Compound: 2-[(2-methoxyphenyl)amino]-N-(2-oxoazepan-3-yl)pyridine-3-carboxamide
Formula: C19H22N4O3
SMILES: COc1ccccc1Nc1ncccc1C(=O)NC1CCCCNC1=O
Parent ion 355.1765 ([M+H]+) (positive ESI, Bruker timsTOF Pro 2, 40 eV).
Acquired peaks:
strong (>30%): 212.059 227.082
medium (5-30%): 184.064
weak (<5%): 244.109
CCS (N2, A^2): 190.7
